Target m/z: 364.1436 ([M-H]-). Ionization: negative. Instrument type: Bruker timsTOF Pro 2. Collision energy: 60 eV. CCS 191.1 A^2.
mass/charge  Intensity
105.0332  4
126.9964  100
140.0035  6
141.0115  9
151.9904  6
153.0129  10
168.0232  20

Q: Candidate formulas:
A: C18H24ClN3O3 (+0.7 ppm), C13H21F6N3O2 (-8.0 ppm), C18H23NO7 (+9.4 ppm); 72 CHNOPSFCl formulas within 10 ppm
Q: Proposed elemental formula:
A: C18H24ClN3O3
Q: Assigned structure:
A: C1CNCCC1CCCNC(=O)C(=O)NC1COc2ccc(Cl)cc21
Q: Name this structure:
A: N-(5-chloro-2,3-dihydro-1-benzofuran-3-yl)-N'-[3-(piperidin-4-yl)propyl]ethanediamide
